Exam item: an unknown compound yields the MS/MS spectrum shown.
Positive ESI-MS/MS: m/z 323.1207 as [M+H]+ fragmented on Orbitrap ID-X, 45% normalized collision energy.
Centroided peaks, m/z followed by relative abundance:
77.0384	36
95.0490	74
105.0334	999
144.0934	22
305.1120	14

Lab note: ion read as [M+H]+, so M = 323.1207 - 1.0073 = 322.1134 Da.
Taking C19H18N2OS from the 28 candidates at 5 ppm (-1.7 ppm error, RDBE 12).
Breaking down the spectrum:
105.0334 C7H5O+, loss of C12H14N2S; benzoyl
77.0384 C6H5+, loss of C13H14N2OS; phenyl
Fragment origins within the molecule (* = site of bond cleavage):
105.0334 *C(=O)c1ccccc1
77.0384 *c1ccccc1
Annotated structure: INH6 (C19H18N2OS), Cc1cc(C)c(-c2csc(NC(=O)c3ccccc3)n2)c(C)c1
